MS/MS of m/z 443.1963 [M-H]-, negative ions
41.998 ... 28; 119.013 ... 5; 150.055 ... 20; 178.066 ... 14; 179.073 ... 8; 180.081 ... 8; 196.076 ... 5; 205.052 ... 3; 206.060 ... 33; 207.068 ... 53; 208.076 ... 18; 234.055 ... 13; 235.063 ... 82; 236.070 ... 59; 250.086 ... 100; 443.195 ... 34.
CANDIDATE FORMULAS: C15H28F4N8OS (-1.6 ppm), C24H32ClF3O2 (-1.6 ppm), C20H33N2O7P (+2.3 ppm), C27H28N2O4 (-3.0 ppm), C23H32N4OS2 (+4.1 ppm); 77 CHNOPSFCl formulas within 5 ppm
FORMULA: C27H28N2O4
FRAGMENTS: 250.086 C16H12NO2-, 150.055 C8H8NO2-, 119.013 C7H3O2-, 41.998 CNO-
GROUPS: amide, methoxy, benzene ring, indole
SMILES: CCOc1ccc(C(CNC(=O)c2cccc(OC)c2)c2c[nH]c3ccccc23)cc1OC
INSTRUMENT: Orbitrap ID-X, MSn scans merged into one pseudo-MS2
COLLISION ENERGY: NCE 20/30/40/45/60 merged
